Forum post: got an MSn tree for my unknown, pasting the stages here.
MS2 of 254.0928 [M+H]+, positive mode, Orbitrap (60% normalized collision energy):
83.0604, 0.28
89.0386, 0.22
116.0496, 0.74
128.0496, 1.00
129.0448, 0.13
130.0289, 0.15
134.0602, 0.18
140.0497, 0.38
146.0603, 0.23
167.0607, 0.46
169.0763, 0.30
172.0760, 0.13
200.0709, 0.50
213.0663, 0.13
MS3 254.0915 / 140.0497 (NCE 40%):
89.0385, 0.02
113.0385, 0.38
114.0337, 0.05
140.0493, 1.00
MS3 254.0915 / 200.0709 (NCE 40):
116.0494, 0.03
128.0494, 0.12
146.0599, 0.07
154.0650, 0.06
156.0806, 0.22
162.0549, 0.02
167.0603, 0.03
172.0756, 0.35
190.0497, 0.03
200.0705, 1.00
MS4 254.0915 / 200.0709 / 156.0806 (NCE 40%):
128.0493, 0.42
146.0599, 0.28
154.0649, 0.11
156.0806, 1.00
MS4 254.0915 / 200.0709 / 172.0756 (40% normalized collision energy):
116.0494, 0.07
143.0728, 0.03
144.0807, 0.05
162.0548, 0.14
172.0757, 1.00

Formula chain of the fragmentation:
C14H12N3O2+, minus C4H6N2O2 gives C10H6N+
C14H12N3O2+, minus C2H2N2 gives C12H10NO2+, minus CO2 gives C11H10N+
C14H12N3O2+, minus C2H2N2 gives C12H10NO2+, minus CO gives C11H10NO+
Which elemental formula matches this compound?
C14H11N3O2
Which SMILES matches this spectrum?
Cc1nccn1-c1cc(C(=O)O)c2ccccc2n1
